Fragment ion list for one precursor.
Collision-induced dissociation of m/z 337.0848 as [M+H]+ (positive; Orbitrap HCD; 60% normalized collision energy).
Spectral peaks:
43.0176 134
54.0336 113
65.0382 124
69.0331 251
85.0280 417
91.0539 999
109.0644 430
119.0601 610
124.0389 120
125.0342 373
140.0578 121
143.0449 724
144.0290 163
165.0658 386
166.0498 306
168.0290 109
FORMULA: C15H16N2O5S
SMILES: CC(=O)c1c(NNS(=O)(=O)c2ccc(C)cc2)oc(C)cc1=O
